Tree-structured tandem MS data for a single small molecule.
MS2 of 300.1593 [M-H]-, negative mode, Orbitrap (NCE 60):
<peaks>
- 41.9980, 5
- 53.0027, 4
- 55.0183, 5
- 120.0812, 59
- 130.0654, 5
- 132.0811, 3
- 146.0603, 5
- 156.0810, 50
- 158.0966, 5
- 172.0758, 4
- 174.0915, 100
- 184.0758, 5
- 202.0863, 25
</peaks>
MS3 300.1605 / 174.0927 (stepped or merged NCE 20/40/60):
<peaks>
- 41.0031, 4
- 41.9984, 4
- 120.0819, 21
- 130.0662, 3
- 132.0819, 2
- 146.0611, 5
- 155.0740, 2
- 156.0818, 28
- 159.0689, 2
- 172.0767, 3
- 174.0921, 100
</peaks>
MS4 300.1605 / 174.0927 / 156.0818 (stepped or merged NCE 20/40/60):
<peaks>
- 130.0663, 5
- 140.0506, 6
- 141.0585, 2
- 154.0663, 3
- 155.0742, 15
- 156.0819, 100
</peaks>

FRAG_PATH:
C18H22NO3-, minus C7H10O2 gives C11H12NO-, minus H2O gives C11H10N-
formula: C18H23NO3
smiles: C(=O)(Nc1cc(C)ccc1C)C1CC(=O)OC12CCCCC2
name: N-(2,5-dimethylphenyl)-2-oxo-1-oxaspiro[4.5]decane-4-carboxamide
